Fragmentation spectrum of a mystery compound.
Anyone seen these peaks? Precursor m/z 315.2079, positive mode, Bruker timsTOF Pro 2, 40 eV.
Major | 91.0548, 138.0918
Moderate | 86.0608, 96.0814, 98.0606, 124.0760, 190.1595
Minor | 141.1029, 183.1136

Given [M+H]+, one obtains M = 315.2079 - 1.0073 = 314.2006 Da.
Mass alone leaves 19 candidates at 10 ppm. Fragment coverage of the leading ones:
C16H27FN2O3 +0.2 ppm, 95%
C19H26N2O2 +3.8 ppm, 95%
C16H30N2O2S -6.9 ppm, 95%
C12H23FN8O +8.7 ppm, 94%
Tie-break: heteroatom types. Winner C19H26N2O2 (+3.8 ppm, RDBE 8); runner-up C16H27FN2O3 needs more element kinds.
Fragments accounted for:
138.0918 C8H12NO+, loss of C11H15NO
98.0606 C5H8NO+, loss of C14H19NO
96.0814 C6H10N+, loss of C13H17NO2
91.0548 C7H7+, loss of C12H20N2O2; benzyl/tropylium
86.0608 C4H8NO+, loss of C15H19NO
For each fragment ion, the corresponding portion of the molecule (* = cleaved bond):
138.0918 *C(C)(C)c1c(C)noc1C
98.0606 *c1c(C)noc1C
91.0548 *Cc1ccccc1
Taken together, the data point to Cc1noc(C)c1C(C)(C)C(=O)NC(C)CCc1ccccc1 (C19H26N2O2).
